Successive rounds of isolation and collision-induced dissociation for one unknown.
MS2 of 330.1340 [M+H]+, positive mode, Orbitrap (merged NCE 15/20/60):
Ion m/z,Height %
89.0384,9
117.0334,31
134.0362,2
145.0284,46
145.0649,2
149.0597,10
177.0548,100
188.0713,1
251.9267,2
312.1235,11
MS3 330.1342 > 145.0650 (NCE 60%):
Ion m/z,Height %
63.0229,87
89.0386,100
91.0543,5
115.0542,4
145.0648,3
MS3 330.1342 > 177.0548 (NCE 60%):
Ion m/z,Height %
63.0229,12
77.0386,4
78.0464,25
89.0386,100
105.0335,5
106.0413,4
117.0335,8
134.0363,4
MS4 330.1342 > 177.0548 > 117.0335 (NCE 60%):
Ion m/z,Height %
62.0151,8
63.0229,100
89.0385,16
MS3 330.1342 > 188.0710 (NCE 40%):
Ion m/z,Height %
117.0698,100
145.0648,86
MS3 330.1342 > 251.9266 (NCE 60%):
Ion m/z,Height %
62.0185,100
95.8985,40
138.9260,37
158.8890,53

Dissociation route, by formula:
C18H20NO5+ -(C8H11NO4)-> C10H9O+
C18H20NO5+ -(C8H11NO2)-> C10H9O3+ -(C2H4O2)-> C8H5O+
C18H20NO5+ -(C7H10O3)-> C11H10NO2+
{"formula": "C18H19NO5", "class": "Phenylpropanoids and polyketides > Cinnamic acids and derivatives > Hydroxycinnamic acids and derivatives", "smiles": "COc1cc(C=CC(=O)NCC(O)c2ccc(O)cc2)ccc1O", "name": "N-Feruloyloctopamine"}
